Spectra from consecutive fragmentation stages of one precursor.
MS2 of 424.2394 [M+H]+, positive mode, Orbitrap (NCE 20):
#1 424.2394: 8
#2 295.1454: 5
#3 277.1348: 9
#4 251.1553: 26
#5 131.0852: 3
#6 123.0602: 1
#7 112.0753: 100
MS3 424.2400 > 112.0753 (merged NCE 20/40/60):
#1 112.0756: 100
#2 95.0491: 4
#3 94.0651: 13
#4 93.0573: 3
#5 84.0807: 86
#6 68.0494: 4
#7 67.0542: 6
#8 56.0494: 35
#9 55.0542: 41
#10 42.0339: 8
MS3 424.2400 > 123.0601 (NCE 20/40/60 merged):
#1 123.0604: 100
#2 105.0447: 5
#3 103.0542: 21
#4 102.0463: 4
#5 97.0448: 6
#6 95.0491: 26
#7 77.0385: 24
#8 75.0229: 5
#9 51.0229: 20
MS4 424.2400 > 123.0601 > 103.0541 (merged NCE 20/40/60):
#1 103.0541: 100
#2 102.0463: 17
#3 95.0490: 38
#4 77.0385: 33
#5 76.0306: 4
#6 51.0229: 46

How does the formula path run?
C25H31FN3O2+ -(C19H21FN2O)-> C6H10NO+
C25H31FN3O2+ -(C17H23N3O2)-> C8H8F+ -(FH)-> C8H7+
Provide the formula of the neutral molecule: C25H30FN3O2
Translate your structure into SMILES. Cc1ccc(CNC(=O)C2CCN(C(=O)NC3CC(c4ccccc4)C3)CC2)cc1F
